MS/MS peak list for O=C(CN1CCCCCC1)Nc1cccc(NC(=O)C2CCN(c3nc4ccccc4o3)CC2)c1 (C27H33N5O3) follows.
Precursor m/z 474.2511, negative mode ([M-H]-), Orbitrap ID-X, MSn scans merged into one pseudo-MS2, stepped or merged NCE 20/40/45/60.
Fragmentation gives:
<masses>474.2513 133.0407 246.1601 107.0616 201.1024</masses>
<heights>1.00 0.42 0.04 0.03 0.03</heights>
<annotation>"C27H32N5O3-" "C7H5N2O-" "C14H20N3O-" "C6H7N2-" "C12H13N2O-"</annotation>
